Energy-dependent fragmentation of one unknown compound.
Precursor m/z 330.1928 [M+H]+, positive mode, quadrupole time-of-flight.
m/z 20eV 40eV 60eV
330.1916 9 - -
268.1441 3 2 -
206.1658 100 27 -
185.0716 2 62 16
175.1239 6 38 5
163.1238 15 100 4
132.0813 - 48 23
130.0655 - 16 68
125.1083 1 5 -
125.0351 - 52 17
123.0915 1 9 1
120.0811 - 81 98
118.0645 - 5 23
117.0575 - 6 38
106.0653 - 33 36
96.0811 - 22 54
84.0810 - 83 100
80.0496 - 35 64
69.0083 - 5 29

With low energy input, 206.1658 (C12H20N3+) is the prominent product ion; with high energy input, 84.0810 (C5H10N+) is.
Question: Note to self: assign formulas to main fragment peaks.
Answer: 206.1658 C12H20N3+; 185.0716 C11H9N2O+; 175.1239 C11H15N2+; 163.1238 C10H15N2+; 132.0813 C9H10N+; 130.0655 C9H8N+; 125.0351 C5H5N2O2+; 120.0811 C8H10N+
Question: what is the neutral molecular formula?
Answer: C17H23N5O2
Question: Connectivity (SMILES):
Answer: Cc1conc1NC(=O)N(C)CC1CCN(C)C1c1cccnc1
